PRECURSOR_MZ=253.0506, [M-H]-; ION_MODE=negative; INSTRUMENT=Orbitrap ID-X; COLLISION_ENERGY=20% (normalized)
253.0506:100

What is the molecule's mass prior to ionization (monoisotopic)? 254.0579. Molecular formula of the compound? C15H10O4.
